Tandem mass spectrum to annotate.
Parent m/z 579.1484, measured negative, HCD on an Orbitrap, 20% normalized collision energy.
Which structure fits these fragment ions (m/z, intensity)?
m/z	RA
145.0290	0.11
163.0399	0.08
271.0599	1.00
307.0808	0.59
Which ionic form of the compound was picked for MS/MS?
[M-H]-
So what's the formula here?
C30H28O12
What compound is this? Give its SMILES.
O=C(C=Cc1ccc(O)cc1)OC1C(O)C(CO)OC(Oc2cc(O)c3c(c2)OC(c2ccc(O)cc2)CC3=O)C1O
Compound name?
7-[3-O-(4-Hydroxycinnamoyl)-beta-D-glucopyranosyloxy]-4',5-dihydroxyflavanone
Primary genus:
Mabea
